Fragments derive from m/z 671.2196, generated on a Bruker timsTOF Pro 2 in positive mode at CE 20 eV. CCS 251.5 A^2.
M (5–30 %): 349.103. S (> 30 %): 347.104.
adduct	[2M+Na]+
formula	C15H20N2O4S
rdbe	7
